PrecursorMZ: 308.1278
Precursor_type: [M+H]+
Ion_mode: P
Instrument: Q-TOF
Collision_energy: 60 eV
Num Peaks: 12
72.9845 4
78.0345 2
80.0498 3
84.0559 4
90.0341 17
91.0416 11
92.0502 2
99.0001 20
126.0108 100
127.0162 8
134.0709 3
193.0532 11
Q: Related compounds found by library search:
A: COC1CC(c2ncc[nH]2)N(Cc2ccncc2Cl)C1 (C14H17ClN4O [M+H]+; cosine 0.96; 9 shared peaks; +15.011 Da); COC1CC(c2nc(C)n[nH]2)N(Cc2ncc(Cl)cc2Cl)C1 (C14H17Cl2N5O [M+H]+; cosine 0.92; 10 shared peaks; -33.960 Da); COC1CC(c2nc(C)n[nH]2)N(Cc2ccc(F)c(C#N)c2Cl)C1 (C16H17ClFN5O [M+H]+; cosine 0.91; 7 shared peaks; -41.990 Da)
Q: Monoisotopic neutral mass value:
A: 307.1200
Q: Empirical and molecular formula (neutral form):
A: C14H18ClN5O
Q: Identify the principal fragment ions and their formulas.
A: 193.0532 C10H10ClN2+, 126.0108 C6H5ClN+, 91.0416 C6H5N+, 90.0341 C6H4N+, 84.0559 C3H6N3+, 80.0498 C5H6N+
Q: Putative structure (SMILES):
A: COC1CC(c2nc(C)n[nH]2)N(Cc2ccncc2Cl)C1
